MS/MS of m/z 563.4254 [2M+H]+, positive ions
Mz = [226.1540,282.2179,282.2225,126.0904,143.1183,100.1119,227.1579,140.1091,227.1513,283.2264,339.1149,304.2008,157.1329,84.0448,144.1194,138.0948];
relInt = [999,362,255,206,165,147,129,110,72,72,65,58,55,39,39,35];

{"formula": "C15H27N3O2", "fragments": "143.1183 C7H15N2O+, 140.1091 C8H14NO+, 100.1119 C6H14N+", "groups": "lactam, urea", "smiles": "C(C)N(CC(=C)C)C(=O)NC1CC(=O)N(C(C)(C)C)C1", "instrument": "Bruker timsTOF Pro 2", "collision_energy": "40 eV", "ccs": "243.1"}
